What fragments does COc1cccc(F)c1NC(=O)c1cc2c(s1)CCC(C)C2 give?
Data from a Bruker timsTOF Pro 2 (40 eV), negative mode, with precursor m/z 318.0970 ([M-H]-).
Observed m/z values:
│ m/z (Th) │ relative abundance │
│ 105.0192 │ 6 │
│ 151.0592 │ 100 │
│ 151.0636 │ 13 │
│ 268.0443 │ 27 │
│ 282.0580 │ 21 │
│ 283.0639 │ 23 │
│ 283.0705 │ 6 │
Collision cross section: 180.8
